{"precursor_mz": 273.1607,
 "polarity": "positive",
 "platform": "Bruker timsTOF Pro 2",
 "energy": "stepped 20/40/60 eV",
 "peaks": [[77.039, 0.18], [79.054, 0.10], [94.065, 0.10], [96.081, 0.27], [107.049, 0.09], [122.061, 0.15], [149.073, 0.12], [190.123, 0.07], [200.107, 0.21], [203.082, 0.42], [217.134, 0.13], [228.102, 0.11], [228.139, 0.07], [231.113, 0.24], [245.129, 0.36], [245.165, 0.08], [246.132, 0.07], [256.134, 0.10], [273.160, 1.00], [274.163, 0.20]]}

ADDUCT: [M+H]+
PRECURSOR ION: C16H21N2O2+
DIAGNOSTIC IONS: 77.039 = phenyl
FORMULA: C16H20N2O2
SMILES: CCOc1cc(NC(=O)C2(C#N)CCCC2)ccc1C
